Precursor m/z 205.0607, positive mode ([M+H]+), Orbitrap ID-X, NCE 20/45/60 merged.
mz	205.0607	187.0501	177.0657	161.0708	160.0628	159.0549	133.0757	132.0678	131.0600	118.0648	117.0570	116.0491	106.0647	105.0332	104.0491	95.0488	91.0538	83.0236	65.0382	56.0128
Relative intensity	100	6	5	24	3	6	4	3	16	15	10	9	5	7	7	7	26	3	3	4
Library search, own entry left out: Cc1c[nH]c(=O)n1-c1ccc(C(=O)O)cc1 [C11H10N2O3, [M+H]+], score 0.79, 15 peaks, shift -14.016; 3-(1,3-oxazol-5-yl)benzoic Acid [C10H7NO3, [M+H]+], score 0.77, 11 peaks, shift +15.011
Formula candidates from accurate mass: C10H8N2O3 (-0.3 ppm), C8H10F2N2S (+0.7 ppm), C7H12ClF3O (+2.7 ppm), C6H12F3O2P (+3.5 ppm), C5H9ClN6O (+3.9 ppm); 6 CHNOPSFCl formulas within 5 ppm
Molecular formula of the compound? C10H8N2O3
Fragment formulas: 187.0501 C10H7N2O2+; 177.0657 C9H9N2O2+; 161.0708 C9H9N2O+; 159.0549 C9H7N2O+; 133.0757 C8H9N2+; 131.0600 C8H7N2+; 105.0332 C7H5O+; 95.0488 C6H7O+
In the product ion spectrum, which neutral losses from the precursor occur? H2O (water) to 187.0501, CO (carbon monoxide) to 177.0657, CO2 (carbon dioxide) to 161.0708, CH2O2 (formic acid (or H2O + CO)) to 159.0549
Give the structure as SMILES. O=C(O)c1ccc(-n2cc[nH]c2=O)cc1
